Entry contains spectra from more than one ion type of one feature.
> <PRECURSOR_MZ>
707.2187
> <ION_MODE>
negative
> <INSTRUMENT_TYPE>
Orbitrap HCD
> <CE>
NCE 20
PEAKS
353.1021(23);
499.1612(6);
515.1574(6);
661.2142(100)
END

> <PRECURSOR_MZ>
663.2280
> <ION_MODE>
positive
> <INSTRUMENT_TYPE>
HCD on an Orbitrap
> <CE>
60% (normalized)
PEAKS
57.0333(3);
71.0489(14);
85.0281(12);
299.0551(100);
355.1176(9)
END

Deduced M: 662.2205 from 707.2187 as [M+HCOO]-, 662.2207 from 663.2280 as [M+H]+.
FORMULA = C32H38O15
FRAGMENTS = from the [M+HCOO]- precursor, 661.2142 C32H37O15-, 515.1574 C26H27O11-, 499.1612 C26H27O10-, 353.1021 C20H17O6-
NP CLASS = Shikimates and Phenylpropanoids; Flavonoids
SMILES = CC(C)=CCc1c(OC2OC(CO)C(O)C(O)C2O)cc(O)c2c(=O)c(OC3OC(C)C(O)C(O)C3O)c(-c3ccc(O)cc3)oc12
NAME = Epimedoside A
